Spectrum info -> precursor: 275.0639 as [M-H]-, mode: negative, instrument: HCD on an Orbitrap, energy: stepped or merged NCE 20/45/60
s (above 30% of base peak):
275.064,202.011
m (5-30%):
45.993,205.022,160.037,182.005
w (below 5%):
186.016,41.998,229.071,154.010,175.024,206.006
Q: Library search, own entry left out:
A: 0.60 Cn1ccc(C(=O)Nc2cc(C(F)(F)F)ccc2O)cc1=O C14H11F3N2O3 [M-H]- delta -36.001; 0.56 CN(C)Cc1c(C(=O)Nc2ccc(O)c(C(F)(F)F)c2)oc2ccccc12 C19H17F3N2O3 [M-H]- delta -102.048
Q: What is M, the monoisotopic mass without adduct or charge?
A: 276.0722
Q: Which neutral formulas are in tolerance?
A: C17H12N2S (-3.4 ppm), C11H11F3N2O3 (-3.6 ppm), C17H9FN2O (+4.7 ppm); 21 CHNOPSFCl formulas within 5 ppm
Q: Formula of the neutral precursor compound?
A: C11H11F3N2O3
Q: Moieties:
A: amide; nitro; benzene ring; trifluoromethyl
Q: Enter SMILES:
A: CC(C)C(=O)Nc1ccc([N+](=O)[O-])c(C(F)(F)F)c1
Q: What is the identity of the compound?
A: flutamide
